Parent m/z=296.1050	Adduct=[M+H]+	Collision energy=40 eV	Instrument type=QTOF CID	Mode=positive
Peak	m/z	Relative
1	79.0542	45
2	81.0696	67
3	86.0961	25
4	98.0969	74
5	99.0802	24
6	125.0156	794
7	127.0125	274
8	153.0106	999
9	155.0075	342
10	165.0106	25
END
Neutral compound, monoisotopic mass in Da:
295.0975
Give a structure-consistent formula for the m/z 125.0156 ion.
C7H6Cl+
The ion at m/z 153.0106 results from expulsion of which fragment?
C7H13NO2
Do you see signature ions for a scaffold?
125.0156 = chlorobenzyl
Molecular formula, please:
C15H18ClNO3
Translate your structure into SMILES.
CCC1(CNC(=O)C2COc3ccc(Cl)cc32)COC1
